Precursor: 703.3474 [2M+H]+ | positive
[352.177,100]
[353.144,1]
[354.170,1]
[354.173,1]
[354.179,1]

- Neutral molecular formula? C19H21N5O2
- Instrument: Bruker timsTOF Pro 2
- Energy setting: 20 eV
- Collision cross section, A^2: 262.4
